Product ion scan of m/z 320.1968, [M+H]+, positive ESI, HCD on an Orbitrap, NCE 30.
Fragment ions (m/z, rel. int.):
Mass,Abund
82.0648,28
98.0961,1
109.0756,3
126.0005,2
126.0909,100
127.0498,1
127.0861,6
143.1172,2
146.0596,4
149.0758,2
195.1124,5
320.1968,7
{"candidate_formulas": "C17H25N3O3 (-0.2 ppm), C12H26ClN7O (+2.5 ppm), C14H26FN3O4 (-3.8 ppm); 8 CHNOPSFCl formulas within 5 ppm", "formula": "C17H25N3O3", "fragments": "195.1124 C10H15N2O2+, 146.0596 C9H8NO+, 127.0861 C6H11N2O+, 126.0909 C7H12NO+, 82.0648 C5H8N+", "smiles": "O=C(Nc1cccc(NC(=O)CCC2CCNC2)c1)C(C)OC"}
